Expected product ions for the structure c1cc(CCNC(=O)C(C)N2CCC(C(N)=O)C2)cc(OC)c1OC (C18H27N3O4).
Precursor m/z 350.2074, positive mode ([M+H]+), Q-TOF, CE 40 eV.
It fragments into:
141.1030 (100), 124.0764 (18), 96.0813 (16), 98.0604 (3)
CCS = 177.3
